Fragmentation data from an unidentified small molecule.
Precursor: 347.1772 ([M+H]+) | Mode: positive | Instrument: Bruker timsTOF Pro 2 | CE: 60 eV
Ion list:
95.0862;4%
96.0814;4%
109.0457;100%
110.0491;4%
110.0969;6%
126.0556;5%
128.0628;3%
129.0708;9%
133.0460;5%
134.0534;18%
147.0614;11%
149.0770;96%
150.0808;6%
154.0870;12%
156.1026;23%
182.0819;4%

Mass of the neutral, [M+H]+ basis: 347.1772 - 1.0073 = 346.1699 Da
My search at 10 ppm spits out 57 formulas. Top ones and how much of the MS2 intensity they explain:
C12H23FN8OS -0.1 ppm, 98%
C19H23FN2O3 +1.9 ppm, 100%
C13H24FN6O2P +4.9 ppm, 100%
C12H20F2N8O2 +6.3 ppm, 100%
The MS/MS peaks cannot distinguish C19H23FN2O3 from C12H20F2N8O2. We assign C19H23FN2O3 (+1.9 ppm error, RDBE 9).
So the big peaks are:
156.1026 C8H14NO2+, loss of C11H10FNO
149.0770 C10H10F+, loss of C9H14N2O3
147.0614 C10H8F+, loss of C9H16N2O3
134.0534 C9H7F+, loss of C10H17N2O3
133.0460 C9H6F+, loss of C10H18N2O3
110.0969 C7H12N+, loss of C12H12FNO3
109.0457 C7H6F+, loss of C12H18N2O3; fluorobenzyl
Substructures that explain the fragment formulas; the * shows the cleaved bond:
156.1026 *N1CCC2(CCOC2=O)CC1
149.0770 *C1CCCc2cc(F)ccc21
147.0614 *C1CCCc2cc(F)ccc21
134.0534 *CCCc1cc(F)ccc1*
The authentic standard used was N-(6-fluoro-1,2,3,4-tetrahydronaphthalen-1-yl)-1-oxo-2-oxa-8-azaspiro[4.5]decane-8-carboxamide, C19H23FN2O3, SMILES O=C(NC1CCCc2cc(F)ccc21)N1CCC2(CCOC2=O)CC1.
